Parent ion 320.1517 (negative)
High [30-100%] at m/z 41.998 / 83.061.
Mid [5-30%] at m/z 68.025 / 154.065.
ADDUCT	[M-H]-
NEUTRAL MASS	321.1590
FORMULA	C18H19N5O
PRECURSOR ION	C18H18N5O-
FRAGMENTS	154.065 C11H8N-; 68.025 C2H2N3-; 41.998 CNO-
SMILES	CC(C)n1ncnc1CNC(=O)c1cncc(-c2ccccc2)c1
INSTRUMENT	Orbitrap ID-X
COLLISION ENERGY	NCE 60
